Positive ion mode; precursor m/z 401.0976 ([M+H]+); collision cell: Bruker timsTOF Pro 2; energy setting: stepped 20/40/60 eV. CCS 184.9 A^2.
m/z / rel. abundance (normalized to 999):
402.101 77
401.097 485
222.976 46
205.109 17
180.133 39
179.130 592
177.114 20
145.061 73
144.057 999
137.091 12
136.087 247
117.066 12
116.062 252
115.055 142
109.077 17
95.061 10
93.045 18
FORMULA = C19H21BrN4O
SMILES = Cc1nccnc1N1CCN(C(=O)C2CC2c2ccc(Br)cc2)CC1
NAME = 2-{4-[2-(4-bromophenyl)cyclopropanecarbonyl]piperazin-1-yl}-3-methylpyrazine
